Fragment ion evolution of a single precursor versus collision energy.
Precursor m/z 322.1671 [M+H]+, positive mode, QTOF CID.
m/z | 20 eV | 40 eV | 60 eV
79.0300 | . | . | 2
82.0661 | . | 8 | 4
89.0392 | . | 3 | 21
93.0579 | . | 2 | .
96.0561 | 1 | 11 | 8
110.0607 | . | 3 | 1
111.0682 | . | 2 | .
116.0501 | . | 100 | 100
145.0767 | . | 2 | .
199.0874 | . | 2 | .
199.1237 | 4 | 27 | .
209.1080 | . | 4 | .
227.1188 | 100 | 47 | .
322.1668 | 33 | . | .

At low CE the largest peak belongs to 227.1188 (C14H15N2O+); by high CE, 116.0501 (C8H6N+) is largest.
{"fragments": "227.1188 C14H15N2O+; 199.1237 C13H15N2+; 116.0501 C8H6N+; 96.0561 C4H6N3+; 89.0392 C7H5+", "formula": "C18H19N5O", "smiles": "N#Cc1cccc(CN2CCC(C(=O)Nc3ncccn3)CC2)c1", "name": "1-[(3-cyanophenyl)methyl]-N-(pyrimidin-2-yl)piperidine-4-carboxamide"}
